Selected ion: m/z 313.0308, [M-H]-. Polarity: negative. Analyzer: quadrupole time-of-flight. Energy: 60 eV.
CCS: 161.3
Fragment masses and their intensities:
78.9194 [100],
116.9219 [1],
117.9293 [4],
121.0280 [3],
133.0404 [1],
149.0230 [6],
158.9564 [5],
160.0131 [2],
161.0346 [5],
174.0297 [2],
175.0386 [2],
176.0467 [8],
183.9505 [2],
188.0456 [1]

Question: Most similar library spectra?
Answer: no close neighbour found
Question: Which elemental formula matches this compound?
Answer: C11H15BrN4O2
Question: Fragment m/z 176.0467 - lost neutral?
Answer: C3H8BrN
Question: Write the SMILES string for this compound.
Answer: Brc1c(C)n[nH]c1C(=O)N1CCCNC(=O)C1C
Question: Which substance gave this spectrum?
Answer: (3S)-4-(4-bromo-3-methyl-1H-pyrazole-5-carbonyl)-3-methyl-1,4-diazepan-2-one
